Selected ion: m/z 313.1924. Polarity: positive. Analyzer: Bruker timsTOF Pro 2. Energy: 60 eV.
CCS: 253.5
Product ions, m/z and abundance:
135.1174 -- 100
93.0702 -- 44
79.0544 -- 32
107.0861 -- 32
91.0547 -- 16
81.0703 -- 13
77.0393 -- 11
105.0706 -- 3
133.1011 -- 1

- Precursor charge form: [M+H]+
- What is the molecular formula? C19H24N2O2
- SMILES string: Cc1cc(C(=O)N(CCC#N)C23CC4CC(CC(C4)C2)C3)co1
- Assigned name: N-(adamantan-1-yl)-N-(2-cyanoethyl)-5-methylfuran-3-carboxamide
